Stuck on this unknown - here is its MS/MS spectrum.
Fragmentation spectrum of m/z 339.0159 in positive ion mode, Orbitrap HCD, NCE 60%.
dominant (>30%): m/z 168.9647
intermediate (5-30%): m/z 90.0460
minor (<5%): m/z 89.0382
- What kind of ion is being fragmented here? [M+H]+
- Key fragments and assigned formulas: 168.9647 C7H6Br+, 90.0460 C7H6+
- How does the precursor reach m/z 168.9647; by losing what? C7H10N2OS
- Suggest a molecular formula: C14H15BrN2OS
- Which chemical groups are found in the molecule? thioether, benzene ring, pyrimidine, aryl bromide
- Write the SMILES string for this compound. CCc1c(C)[nH]c(SCc2ccc(Br)cc2)nc1=O
